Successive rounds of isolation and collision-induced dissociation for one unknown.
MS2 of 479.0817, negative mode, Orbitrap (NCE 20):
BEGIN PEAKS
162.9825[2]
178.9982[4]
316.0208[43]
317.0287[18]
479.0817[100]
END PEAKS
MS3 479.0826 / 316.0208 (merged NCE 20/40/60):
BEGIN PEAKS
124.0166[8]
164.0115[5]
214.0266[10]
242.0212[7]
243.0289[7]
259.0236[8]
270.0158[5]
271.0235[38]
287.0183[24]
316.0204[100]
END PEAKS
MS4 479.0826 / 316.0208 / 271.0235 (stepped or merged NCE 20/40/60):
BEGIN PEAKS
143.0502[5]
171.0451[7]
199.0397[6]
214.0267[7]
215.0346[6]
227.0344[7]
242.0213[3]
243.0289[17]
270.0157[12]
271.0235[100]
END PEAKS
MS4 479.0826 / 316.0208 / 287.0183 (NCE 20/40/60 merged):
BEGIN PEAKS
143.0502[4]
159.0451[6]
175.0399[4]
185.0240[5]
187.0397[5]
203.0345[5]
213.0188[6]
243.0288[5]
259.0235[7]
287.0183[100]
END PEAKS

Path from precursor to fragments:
C21H19O13-, minus C6H11O5 gives C15H8O8-, minus CHO2 gives C14H7O6-
C21H19O13-, minus C6H11O5 gives C15H8O8-, minus CHO gives C14H7O7-
ADDUCT	[M-H]-
FORMULA	C21H20O13
CLASS	Flavonoid glycosides
SMILES	O=c1c(OC2OC(CO)C(O)C(O)C2O)c(-c2cc(O)c(O)c(O)c2)oc2cc(O)cc(O)c12
NAME	myricetin-3-O-hexoside
REPORTED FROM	Betula pubescens, Betula pendula, Vitis vinifera and others
